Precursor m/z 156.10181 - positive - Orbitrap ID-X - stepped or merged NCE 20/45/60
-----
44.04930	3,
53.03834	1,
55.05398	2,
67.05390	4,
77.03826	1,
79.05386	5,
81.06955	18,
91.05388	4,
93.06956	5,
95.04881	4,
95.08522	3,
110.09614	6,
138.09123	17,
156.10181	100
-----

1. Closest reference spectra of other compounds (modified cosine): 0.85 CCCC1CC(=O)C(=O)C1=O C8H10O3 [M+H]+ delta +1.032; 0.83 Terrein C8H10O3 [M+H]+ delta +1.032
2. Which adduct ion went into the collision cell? [M+H]+
3. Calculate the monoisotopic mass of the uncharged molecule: 155.0946
4. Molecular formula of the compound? C8H13NO2
5. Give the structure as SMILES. O=C(O)C1C2CCC1CNC2
6. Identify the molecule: 3-AZABICYCLO[3.2.1]OCTANE-8-CARBOXYLIC ACID
